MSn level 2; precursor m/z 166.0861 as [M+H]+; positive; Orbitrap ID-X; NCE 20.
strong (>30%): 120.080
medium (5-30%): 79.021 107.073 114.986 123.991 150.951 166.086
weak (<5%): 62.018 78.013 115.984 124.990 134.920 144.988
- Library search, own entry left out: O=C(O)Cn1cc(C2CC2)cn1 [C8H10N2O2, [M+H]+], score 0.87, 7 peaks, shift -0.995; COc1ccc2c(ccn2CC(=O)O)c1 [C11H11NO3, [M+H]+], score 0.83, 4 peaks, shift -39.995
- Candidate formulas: C9H11NO2 (-0.9 ppm), C4H12ClN5 (+4.2 ppm)
- What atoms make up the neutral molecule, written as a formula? C9H11NO2
- Annotate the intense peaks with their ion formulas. 120.080 C8H10N+; 107.073 C7H9N+
- Candidate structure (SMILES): Cc1ccc(NCC(=O)O)cc1
- Name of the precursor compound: p-Tolylamino-acetic acid
